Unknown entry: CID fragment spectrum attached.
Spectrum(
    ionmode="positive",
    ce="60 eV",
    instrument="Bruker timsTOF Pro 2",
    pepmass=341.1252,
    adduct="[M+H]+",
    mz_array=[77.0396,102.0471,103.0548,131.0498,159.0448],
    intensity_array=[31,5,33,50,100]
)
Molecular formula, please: C17H16N4O4
What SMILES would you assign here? Cc1cccc2c(C(=O)N3Cc4nnc(C)n4CC3C(=O)O)coc12
